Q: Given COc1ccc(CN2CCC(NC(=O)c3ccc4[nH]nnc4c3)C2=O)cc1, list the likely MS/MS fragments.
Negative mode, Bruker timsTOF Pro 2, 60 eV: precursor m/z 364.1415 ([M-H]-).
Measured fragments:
242.068:13 187.063:79 161.047:28 143.037:5 117.033:100 115.030:7 90.035:50 89.027:17
CCS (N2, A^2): 185.3
